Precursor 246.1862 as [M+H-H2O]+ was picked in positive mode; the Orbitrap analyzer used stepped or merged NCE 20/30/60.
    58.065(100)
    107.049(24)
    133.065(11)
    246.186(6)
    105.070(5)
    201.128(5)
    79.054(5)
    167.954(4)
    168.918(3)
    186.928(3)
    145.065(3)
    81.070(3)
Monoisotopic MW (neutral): 263.1885
Which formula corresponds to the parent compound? C16H25NO2
Which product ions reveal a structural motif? 58.065 = dimethyliminium
Class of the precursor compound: Organic oxygen compounds > Organooxygen compounds > Alcohols and polyols
Predicted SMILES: C1CCC(O)(C(CN(C)C)c2ccc(O)cc2)CC1
Which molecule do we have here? Desvenlafaxine
